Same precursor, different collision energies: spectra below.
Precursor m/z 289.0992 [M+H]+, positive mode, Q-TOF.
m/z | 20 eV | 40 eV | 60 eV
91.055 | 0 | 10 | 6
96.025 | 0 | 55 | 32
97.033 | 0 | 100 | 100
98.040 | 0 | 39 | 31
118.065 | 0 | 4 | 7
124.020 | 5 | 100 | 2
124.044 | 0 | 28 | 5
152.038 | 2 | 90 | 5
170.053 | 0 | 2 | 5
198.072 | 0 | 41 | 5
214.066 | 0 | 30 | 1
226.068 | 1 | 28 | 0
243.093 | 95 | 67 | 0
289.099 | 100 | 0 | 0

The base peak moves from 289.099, C15H14FN2O3+, at the lowest energy to 97.033, C5H4FN+, at the highest.
FRAGMENTS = 243.093 C14H12FN2O+; 226.068 C14H9FNO+; 152.038 C7H5FN2O+; 124.044 C6H5FN2+; 124.020 C6H3FNO+; 98.040 C5H5FN+; 97.033 C5H4FN+; 96.025 C5H3FN+
FORMULA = C15H13FN2O3
SMILES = O=C(NC(Cc1ccccc1)C(=O)O)c1cncc(F)c1
